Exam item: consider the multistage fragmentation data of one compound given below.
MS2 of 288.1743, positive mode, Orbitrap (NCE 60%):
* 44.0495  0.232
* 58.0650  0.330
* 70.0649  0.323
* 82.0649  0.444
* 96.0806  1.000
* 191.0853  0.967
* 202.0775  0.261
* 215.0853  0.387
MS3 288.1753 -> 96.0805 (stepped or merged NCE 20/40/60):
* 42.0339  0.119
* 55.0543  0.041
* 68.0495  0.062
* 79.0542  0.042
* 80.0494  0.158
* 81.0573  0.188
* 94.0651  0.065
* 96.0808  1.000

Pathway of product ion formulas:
C21H22N+ -(C15H12)-> C6H10N+
1. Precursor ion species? [M+H]+
2. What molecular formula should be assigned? C21H21N
3. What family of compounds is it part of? Dibenzocycloheptenes
4. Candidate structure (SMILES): CN1CCC(=C2c3ccccc3C=Cc3ccccc32)CC1
5. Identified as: Cyproheptadine
